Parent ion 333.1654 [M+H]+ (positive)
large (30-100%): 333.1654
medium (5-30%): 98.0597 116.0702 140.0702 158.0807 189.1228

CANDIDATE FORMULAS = C14H24N2O7 (-0.7 ppm), C23H21FO (+1.4 ppm), C15H20N6O3 (-4.7 ppm), C26H20 (+4.9 ppm); 26 CHNOPSFCl formulas within 5 ppm
FORMULA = C14H24N2O7
PRECURSOR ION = C14H25N2O7+
FRAGMENTS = 189.1228 C8H17N2O3+; 158.0807 C7H12NO3+; 140.0702 C7H10NO2+; 116.0702 C5H10NO2+; 98.0597 C5H8NO+
RDBE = 4
CLASS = Organoheterocyclic compounds > Dioxanes > 1,4-dioxanes
GROUPS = ketone, alcohol, secondary amine
SMILES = O1C2C(O)C(NC)C(O)C(NC)C2OC2(O)C(=O)CC(C)OC12
NAME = Spectinomycin
REPORTED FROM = Streptomyces spectabilis, Streptomyces netropsis, among others
INSTRUMENT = Orbitrap ID-X
COLLISION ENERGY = NCE 20
